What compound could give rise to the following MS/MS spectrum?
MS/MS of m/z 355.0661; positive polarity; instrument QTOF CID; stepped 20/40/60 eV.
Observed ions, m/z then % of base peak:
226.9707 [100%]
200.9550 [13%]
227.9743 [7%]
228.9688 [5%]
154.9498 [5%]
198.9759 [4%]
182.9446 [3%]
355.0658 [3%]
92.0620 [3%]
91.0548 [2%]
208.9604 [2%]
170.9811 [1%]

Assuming [M+H]+, what neutral mass results? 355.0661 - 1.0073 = 354.0588 Da.
Elemental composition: C15H19BrN2O3, +2.6 ppm, RDBE 7.
Interpreting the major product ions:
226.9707 C9H8BrO2+, loss of C6H12N2O
200.9550 C7H6BrO2+, loss of C8H14N2O
198.9759 C8H8BrO+, loss of C7H12N2O2
182.9446 C7H4BrO+, loss of C8H16N2O2
154.9498 C6H4Br+, loss of C9H16N2O3
Substructure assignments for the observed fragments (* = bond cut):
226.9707 *Cc1cc2c(cc1Br)OCCO2
Thus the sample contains 1-[(7-bromo-2,3-dihydro-1,4-benzodioxin-6-yl)methyl]-7-methyl-1,4-diazepan-5-one (C15H19BrN2O3), drawn as CC1CC(=O)NCCN1Cc1cc2c(cc1Br)OCCO2.
